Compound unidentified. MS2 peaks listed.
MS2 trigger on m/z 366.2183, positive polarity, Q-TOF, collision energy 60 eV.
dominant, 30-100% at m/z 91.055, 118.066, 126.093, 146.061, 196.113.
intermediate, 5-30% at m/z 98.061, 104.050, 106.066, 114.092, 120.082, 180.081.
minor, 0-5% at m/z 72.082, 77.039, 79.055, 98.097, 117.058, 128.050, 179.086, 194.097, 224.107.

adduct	[M+H]+
fragments	196.113 C14H14N+; 146.061 C9H8NO+; 91.055 C7H7+
formula	C22H27N3O2
groups	amide, secondary amine, benzene ring, pyrrolidine
smiles	Cc1ccc(NC(=O)C(NCCC(=O)N2CCCC2)c2ccccc2)cc1
